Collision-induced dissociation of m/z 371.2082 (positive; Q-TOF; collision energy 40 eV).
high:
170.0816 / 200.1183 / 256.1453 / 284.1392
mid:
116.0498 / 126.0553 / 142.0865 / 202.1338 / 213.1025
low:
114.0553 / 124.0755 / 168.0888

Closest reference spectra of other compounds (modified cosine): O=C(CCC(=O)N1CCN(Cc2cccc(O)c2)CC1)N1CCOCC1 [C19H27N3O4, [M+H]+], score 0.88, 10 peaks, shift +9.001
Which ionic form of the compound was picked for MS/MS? [M+H]+
Neutral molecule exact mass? 370.2005
Provide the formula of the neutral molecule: C20H26N4O3
What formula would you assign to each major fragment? 284.1392 C16H18N3O2+; 256.1453 C15H18N3O+; 213.1025 C13H13N2O+; 200.1183 C12H14N3+; 170.0816 C8H12NO3+; 142.0865 C7H12NO2+; 126.0553 C6H8NO2+; 116.0498 C8H6N+
Detected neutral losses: C4H9NO (morpholine) to 284.1392
Structure, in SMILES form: N#Cc1ccc(CN2CCN(C(=O)CCC(=O)N3CCOCC3)CC2)cc1
